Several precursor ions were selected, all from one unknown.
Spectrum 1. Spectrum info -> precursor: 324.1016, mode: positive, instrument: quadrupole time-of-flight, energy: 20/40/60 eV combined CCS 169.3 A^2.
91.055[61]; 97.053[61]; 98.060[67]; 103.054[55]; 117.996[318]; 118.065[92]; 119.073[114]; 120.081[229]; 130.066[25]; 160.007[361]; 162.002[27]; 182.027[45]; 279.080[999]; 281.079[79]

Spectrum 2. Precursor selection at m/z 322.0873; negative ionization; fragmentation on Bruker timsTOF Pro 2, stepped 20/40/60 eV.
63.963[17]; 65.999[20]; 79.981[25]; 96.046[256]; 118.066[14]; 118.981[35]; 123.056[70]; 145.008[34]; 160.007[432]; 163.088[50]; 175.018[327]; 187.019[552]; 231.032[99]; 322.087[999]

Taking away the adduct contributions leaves 323.0943 from 324.1016 as [M+H]+; 323.0946 from 322.0873 as [M-H]-.
1. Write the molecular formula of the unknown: C14H17N3O4S
2. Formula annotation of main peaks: from the [M-H]- precursor, 231.032 C7H9N3O4S-, 175.018 C5H7N2O3S-, 163.088 C9H11N2O-, 160.007 C5H6NO3S-, 96.046 C5H6NO-
3. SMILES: Cc1noc(C)c1S(=O)(=O)NC(Cc1ccccc1)C(N)=O
